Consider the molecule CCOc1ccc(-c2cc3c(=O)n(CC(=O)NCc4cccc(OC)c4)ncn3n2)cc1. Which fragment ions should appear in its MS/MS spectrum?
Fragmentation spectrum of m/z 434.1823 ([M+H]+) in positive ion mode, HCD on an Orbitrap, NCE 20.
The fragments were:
big peaks [over 30%] at m/z 121.064 [C8H9O+] 269.103 [C14H13N4O2+] 297.098 [C15H13N4O3+].
